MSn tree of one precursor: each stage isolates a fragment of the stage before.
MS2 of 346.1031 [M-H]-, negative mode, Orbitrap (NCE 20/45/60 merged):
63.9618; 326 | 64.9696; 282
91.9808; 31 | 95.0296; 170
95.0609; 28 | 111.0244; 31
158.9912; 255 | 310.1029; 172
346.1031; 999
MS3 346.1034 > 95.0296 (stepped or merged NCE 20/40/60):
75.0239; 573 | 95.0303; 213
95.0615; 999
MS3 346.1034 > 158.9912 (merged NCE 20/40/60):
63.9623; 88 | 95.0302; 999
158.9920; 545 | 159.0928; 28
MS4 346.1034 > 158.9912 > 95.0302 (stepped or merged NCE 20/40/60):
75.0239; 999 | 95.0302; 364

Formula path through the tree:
C17H17FN3O2S- -(C11H13N3O2S)-> C6H4F-
{"formula": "C17H18FN3O2S", "smiles": "CCCn1cnc2cc(CNS(=O)(=O)c3ccc(F)cc3)ccc21", "name": "4-FLUORO-N-[(1-PROPYL-1H-1,3-BENZODIAZOL-5-YL)METHYL]BENZENE-1-SULFONAMIDE"}
